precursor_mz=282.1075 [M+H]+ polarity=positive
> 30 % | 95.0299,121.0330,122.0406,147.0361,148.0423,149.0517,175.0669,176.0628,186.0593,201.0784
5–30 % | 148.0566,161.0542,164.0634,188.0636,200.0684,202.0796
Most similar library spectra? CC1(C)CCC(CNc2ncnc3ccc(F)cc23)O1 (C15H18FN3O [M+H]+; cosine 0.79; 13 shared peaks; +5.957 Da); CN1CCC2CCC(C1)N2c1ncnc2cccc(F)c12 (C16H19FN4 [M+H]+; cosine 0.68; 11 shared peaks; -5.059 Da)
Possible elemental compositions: C13H16FN3OS (+1.5 ppm), C18H13F2N (-4.9 ppm), C14H17FNO2P (+7.6 ppm), C8H19N5O2S2 (+7.9 ppm), C13H13F2N3O2 (+9.4 ppm); 26 CHNOPSFCl formulas within 10 ppm
From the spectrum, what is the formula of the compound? C13H16FN3OS
Major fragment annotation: 186.0593 C11H7FN2+; 176.0628 C9H7FN3+; 149.0517 C8H6FN2+; 148.0423 C8H5FN2+; 147.0361 C8H4FN2+
What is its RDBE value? 7
Compound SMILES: CSCC(C)(O)CNc1ncnc2ccc(F)cc12
MS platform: Bruker timsTOF Pro 2
Energy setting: 60 eV
CCS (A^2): 161.6
